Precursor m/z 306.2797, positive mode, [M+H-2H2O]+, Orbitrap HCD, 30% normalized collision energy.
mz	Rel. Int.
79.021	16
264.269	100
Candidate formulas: C20H39NO3 (+1.6 ppm). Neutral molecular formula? C20H39NO3. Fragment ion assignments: 264.269 C18H34N+. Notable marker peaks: 264.269 = d18:1 sphingoid base. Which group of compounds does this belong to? Lipids and lipid-like molecules > Sphingolipids > Ceramides. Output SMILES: C(CCC)CCCCCCCCCC=CC(O)C(CO)NC(C)=O. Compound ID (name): N-acetylsphingosine.
